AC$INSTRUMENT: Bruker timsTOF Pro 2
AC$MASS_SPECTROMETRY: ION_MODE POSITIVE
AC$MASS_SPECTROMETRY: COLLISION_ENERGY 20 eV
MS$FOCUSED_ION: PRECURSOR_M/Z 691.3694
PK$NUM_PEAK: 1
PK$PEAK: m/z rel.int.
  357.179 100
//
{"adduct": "[2M+Na]+", "neutral_mass": "334.1893", "formula": "C18H26N2O4", "fragments": "357.179 C18H26N2NaO4+", "rdbe": "7"}
